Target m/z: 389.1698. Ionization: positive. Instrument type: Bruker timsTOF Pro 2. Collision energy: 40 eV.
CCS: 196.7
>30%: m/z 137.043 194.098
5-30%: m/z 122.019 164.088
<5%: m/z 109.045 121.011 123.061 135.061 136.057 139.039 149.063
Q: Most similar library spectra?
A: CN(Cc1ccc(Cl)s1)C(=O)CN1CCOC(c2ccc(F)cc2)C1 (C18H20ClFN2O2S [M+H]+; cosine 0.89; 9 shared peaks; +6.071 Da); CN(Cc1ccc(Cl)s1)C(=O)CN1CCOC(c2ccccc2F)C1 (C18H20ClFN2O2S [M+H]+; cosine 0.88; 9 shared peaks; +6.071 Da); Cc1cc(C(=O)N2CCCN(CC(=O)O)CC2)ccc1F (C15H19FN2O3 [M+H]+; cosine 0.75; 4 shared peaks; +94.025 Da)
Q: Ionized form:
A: [M+H]+
Q: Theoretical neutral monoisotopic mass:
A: 388.1621
Q: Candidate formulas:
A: C15H33ClN2O3S2 (+1.1 ppm), C21H25FN2O2S (+1.1 ppm), C18H26F2N2O3S (-1.8 ppm), C15H24N4O8 (+8.0 ppm); 112 CHNOPSFCl formulas within 10 ppm
Q: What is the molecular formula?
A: C21H25FN2O2S
Q: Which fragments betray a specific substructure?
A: 109.045 = fluorobenzyl
Q: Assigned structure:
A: CSc1ccc(CN(C)C(=O)CN2CCOC(c3ccc(F)cc3)C2)cc1
